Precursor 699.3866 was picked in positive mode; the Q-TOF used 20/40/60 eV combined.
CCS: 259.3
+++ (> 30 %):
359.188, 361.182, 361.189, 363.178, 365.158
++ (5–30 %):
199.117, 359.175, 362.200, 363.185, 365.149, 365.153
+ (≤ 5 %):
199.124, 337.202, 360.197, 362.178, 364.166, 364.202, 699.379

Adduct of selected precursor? [2M+Na]+
What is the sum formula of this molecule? C21H26N2O2
Write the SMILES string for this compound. CCN(C(=O)Cc1ccc(C)c(OC)c1)C1CCCc2cccnc21
Substance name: N-ethyl-2-(3-methoxy-4-methylphenyl)-N-(5,6,7,8-tetrahydroquinolin-8-yl)acetamide
